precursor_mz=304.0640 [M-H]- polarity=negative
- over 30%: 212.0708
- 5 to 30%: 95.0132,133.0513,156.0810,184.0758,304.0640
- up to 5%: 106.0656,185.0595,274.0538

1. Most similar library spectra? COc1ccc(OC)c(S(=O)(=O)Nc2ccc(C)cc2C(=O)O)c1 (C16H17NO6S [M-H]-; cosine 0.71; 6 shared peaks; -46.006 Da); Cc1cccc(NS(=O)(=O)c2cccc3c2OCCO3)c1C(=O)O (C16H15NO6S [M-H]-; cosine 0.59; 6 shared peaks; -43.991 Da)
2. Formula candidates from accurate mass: C16H8FN5O (0.0 ppm), C10H16ClN5O2S (-0.2 ppm), C15H15NO4S (-3.0 ppm); 26 CHNOPSFCl formulas within 5 ppm
3. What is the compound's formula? C15H15NO4S
4. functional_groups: aniline nitrogen, sulfonamide, benzene ring
5. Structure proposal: c1cc2c(cc1S(=O)(=O)Nc1cccc(C)c1)OCCO2
6. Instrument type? Orbitrap ID-X
7. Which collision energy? 45% (normalized)
